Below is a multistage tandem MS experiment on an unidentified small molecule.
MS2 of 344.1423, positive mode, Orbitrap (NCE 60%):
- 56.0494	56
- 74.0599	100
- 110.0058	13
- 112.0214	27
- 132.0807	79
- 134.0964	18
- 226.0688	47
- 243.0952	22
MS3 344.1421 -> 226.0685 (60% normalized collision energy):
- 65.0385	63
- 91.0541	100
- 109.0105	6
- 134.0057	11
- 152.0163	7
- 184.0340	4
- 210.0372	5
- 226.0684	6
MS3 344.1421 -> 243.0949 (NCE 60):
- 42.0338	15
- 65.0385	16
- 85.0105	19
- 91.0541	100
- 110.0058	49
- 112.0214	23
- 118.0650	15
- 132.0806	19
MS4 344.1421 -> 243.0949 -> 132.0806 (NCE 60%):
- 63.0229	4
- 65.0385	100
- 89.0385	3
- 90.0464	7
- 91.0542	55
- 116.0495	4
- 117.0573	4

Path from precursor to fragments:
C18H22N3O2S+ -(C4H10N2O2)-> C14H12NS+
C18H22N3O2S+ -(C4H7NO2)-> C14H15N2S+ -(C5H5NS)-> C9H10N+
Adduct	[M+H]+
Formula	C18H21N3O2S
Smiles	Cc1ccc(C2=NN(C(=O)CNCCO)C(c3cccs3)C2)cc1
